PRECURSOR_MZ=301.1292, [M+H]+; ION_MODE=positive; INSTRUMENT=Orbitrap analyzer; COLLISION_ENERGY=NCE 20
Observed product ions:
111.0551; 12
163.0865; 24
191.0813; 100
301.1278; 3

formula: C15H16N4O3
smiles: CC(C(=O)Nc1ncccc1O)n1nc2c(cc1=O)CCC2
